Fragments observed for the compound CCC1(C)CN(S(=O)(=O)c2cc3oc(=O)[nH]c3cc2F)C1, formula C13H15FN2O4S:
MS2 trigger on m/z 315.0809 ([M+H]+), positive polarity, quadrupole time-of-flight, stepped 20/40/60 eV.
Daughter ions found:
| MZ | Abundance | assignment |
| ----- | ----- | ----- |
| 215.9767 | 100 | C7H3FNO4S+ |
| 152.0149 | 72 | C7H3FNO2+ |
| 168.0101 | 62 |  |
| 124.0202 | 60 | C6H3FNO+ |
| 315.0815 | 51 | C13H16FN2O4S+ |
| 245.0033 | 33 | C8H6FN2O4S+ |
| 96.0251 | 20 |  |
| 98.0045 | 15 |  |
| 100.1128 | 11 | C6H14N+ |
| 97.0090 | 10 |  |
| 76.0185 | 8 |  |
| 217.9746 | 8 |  |
Ion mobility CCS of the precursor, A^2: 168.4
